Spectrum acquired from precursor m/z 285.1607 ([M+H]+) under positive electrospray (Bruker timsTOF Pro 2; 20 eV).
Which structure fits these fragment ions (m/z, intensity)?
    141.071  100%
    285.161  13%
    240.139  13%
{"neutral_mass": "284.1525", "formula": "C17H20N2O2", "fragments": "240.139 C16H18NO+; 141.071 C11H9+", "smiles": "COC1CC(C(N)=O)N(Cc2cccc3ccccc23)C1"}
